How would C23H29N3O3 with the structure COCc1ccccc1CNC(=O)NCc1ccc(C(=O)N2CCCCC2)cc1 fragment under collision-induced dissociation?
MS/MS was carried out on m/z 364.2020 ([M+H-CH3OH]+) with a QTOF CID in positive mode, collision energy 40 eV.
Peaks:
{"peaks": [[120.0820,100],[91.0554,29],[93.0709,18],[202.1232,16],[245.1278,11],[160.0400,10],[174.1290,6],[77.0391,4]]}
